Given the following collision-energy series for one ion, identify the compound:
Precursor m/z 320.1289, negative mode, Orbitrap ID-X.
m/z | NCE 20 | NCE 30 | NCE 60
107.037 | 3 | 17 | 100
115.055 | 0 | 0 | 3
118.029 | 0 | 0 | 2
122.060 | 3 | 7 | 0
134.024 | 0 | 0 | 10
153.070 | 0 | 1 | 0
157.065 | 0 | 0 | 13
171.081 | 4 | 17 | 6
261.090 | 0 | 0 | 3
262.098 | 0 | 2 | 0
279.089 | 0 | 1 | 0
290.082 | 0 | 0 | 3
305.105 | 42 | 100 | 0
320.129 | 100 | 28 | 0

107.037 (C6H5NO-) becomes the base peak at high energy, while 320.129 (C20H18NO3-) holds that role at low energy.
Question: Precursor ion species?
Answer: [M-H]-
Question: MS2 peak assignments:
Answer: 305.105 C19H15NO3-; 171.081 C12H11O-; 157.065 C11H9O-; 134.024 C7H4NO2-; 107.037 C6H5NO-
Question: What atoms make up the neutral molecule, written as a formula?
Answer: C20H19NO3
Question: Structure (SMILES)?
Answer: CCc1oc(-c2ccccc2)cc1C(=O)Nc1ccc(OC)cc1
